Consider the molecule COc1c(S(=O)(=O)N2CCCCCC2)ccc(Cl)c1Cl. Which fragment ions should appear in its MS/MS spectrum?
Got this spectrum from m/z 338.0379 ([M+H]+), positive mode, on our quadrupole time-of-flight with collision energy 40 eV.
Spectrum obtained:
70.0653|81[C4H8N+]  84.0811|19[C5H10N+]  98.0966|100[C6H12N+]  111.0002|39[C6H4Cl+]  140.9743|10  159.9481|14[C6H2Cl2O+]  174.9716|13[C7H5Cl2O+]  190.9671|50  238.9330|10[C7H5Cl2O3S+]
